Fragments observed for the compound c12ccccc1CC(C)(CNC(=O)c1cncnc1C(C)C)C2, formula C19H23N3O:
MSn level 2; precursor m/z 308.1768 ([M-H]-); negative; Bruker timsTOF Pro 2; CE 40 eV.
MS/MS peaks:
93.0466 ... 1.00
121.0768 ... 0.28 "C7H9N2-"
79.0305 ... 0.07 "C4H3N2-"
119.0614 ... 0.04 "C7H7N2-"
308.1768 ... 0.02 "C19H22N3O-"
105.0452 ... 0.02 "C6H5N2-"
